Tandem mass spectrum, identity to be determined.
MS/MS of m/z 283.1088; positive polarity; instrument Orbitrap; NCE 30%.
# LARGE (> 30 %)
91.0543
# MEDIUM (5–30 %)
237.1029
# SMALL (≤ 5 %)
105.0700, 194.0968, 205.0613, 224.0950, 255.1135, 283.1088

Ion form [M+H]+; neutral M computed as 283.1088 - 1.0073 = 282.1015.
5 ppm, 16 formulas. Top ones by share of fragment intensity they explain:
C13H15FN2O4 -0.2 ppm, 97%
C9H14N8OS +1.4 ppm, 89%
C7H16FN6O3P +3.4 ppm, 100%
C16H14N2O3 +3.8 ppm, 100%
Result: C16H14N2O3 (+3.8 ppm, RDBE 11). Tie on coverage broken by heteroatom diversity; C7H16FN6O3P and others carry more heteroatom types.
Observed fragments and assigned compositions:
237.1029 C15H13N2O+, loss of formic acid (or H2O + CO) (CH2O2)
91.0543 C7H7+, loss of C9H8N2O3; benzyl/tropylium
Superclass/class: Organoheterocyclic compounds > Benzopyrazoles > Indazoles
Identity: bendazac, C16H14N2O3, structure O=C(O)COc1nn(Cc2ccccc2)c2ccccc12.
